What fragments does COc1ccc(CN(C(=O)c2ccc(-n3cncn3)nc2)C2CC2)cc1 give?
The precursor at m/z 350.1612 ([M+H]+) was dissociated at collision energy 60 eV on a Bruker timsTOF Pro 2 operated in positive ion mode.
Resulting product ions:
mz & rel. int. \\
92.0374 & 0.151 \\
119.0484 & 1.000 \\
121.0654 & 0.638 \\
133.0645 & 0.242 \\
146.0597 & 0.475 \\
146.0722 & 0.276 \\
174.0665 & 0.116 \\
187.0622 & 0.236 \\
Ion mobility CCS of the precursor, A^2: 196.2
